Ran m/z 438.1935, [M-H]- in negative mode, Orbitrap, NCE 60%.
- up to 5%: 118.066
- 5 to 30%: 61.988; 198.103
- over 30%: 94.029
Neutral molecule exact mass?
439.2008
Q: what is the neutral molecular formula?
C26H25N5O2
Write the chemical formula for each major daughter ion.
198.103 C12H12N3-, 118.066 C8H8N-, 94.029 C5H4NO-
Functional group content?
urea; benzene ring; pyridine; pyrazole
Give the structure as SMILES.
c1cccc(C(Cn2ccccc2=O)NC(=O)Nc2cc(C3CC3)nn2-c2ccccc2)c1
